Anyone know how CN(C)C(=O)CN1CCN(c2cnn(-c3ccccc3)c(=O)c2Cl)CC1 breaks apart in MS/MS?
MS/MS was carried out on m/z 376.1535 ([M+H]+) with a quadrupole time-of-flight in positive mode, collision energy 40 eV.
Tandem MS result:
70.066 3.5 = C4H8N+, 77.040 2.8 = C6H5+, 105.045 2.8 = C6H5N2+, 155.014 3.0, 198.057 15.8, 210.067 2.0 = C12H8N3O+, 232.028 13.0 = C11H7ClN3O+, 239.094 3.1, 248.059 2.1 = C12H11ClN3O+, 260.059 62.0 = C13H11ClN3O+, 267.125 18.4 = C15H15N4O+, 268.133 65.2, 288.078 25.0, 303.102 100.0 = C15H16ClN4O+
